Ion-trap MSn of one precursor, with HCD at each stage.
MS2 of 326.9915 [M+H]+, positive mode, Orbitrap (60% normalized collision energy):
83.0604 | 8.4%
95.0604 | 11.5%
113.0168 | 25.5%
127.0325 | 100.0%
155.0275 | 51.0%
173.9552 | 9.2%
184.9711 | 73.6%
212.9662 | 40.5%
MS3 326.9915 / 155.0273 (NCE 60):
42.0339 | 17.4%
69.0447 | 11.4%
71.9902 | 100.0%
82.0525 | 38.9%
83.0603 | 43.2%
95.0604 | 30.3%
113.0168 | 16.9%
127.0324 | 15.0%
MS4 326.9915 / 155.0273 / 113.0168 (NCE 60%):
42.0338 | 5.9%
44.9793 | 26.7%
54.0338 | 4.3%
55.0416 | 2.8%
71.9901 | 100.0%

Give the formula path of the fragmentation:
C11H12BrN4OS+, minus C5H5BrN2 gives C6H7N2OS+, minus C2H2O gives C4H5N2S+
Formula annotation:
C11H11BrN4OS
Can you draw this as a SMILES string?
Cn1ccnc1SCC(=O)Nc1ccc(Br)cn1
Name:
N-(5-bromopyridin-2-yl)-2-[(1-methyl-1H-imidazol-2-yl)sulfanyl]acetamide
